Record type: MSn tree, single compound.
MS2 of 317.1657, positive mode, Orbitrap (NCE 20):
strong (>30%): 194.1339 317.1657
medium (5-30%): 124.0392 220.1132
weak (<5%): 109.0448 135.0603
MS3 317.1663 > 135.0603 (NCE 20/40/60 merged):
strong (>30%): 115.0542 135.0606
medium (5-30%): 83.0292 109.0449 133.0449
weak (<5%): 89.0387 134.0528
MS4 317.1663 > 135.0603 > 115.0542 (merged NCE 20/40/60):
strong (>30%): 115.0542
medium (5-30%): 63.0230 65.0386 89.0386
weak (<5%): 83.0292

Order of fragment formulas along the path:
C18H22FN2O2+ -(C9H14N2O2)-> C9H8F+ -(FH)-> C9H7+
Adduct: [M+H]+. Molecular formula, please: C18H21FN2O2. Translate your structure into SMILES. c1cc(C2CCCN(C(=O)Cc3cc(C)on3)CC2)ccc1F.
